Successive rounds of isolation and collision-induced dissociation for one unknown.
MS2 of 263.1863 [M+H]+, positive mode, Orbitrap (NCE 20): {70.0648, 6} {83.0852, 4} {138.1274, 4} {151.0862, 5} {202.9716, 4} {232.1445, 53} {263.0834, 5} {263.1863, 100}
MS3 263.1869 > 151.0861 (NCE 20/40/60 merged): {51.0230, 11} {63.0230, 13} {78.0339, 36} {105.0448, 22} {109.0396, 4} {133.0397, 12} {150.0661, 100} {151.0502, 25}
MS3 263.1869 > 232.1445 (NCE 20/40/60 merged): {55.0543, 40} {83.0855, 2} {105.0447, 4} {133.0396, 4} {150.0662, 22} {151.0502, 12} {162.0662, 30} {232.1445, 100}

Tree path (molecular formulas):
C14H23N4O+ -(CH5N)-> C13H18N3O+
- Top-ranked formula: C14H22N4O
- Translate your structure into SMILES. CNC(=O)Nc1cnc(N2CCCCC2C)c(C)c1
